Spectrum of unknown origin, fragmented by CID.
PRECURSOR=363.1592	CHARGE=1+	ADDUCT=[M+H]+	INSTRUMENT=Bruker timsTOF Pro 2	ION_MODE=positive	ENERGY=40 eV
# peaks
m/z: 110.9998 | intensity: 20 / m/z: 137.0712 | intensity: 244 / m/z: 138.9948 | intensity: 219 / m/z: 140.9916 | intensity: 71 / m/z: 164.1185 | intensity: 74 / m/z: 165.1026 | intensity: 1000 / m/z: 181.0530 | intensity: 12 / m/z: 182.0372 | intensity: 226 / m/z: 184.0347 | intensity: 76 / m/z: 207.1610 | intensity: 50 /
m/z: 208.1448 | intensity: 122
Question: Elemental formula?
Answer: C18H23ClN4O2
Question: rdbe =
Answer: 9
Question: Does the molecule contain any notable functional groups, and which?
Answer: amide; benzene ring; pyrazole; aryl chloride
Question: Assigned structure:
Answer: CCn1nc(C(C)C)cc1C(=O)NCCNC(=O)c1ccccc1Cl
